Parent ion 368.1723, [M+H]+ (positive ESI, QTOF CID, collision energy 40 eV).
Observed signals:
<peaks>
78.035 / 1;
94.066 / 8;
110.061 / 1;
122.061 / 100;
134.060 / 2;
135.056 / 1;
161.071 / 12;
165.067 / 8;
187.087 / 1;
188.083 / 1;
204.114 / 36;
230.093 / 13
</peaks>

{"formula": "C19H21N5O3", "groups": "methoxy, urea, benzene ring, pyridine, piperazine", "smiles": "COc1ccc(CNC(=O)N2CCN(c3nc4ccccc4o3)CC2)cn1"}
